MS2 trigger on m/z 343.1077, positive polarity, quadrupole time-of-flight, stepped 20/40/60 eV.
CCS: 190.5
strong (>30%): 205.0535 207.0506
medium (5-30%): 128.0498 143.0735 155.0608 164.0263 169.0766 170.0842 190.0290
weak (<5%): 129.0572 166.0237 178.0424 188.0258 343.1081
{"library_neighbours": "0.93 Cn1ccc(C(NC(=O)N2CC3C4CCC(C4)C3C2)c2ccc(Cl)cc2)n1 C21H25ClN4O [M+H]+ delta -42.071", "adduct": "[M+H]+", "formula": "C16H15ClN6O", "smiles": "Cn1ccc(C(NC(=O)c2nccnc2N)c2ccc(Cl)cc2)n1"}
